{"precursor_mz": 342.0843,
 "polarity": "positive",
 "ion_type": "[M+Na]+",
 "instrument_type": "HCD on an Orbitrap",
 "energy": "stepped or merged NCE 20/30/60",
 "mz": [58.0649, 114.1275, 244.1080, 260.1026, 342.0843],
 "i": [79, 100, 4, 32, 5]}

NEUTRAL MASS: 319.0950
FORMULA: C9H23NO7P2
FRAGMENTS: 260.1026 C9H20NNaO4P+; 244.1080 C9H20NNaO3P+; 114.1275 C7H16N+; 58.0649 C3H8N+
NAME: Ibandronic Acid
SMILES: CCCCCN(C)CCC(O)(P(=O)(O)O)P(=O)(O)O
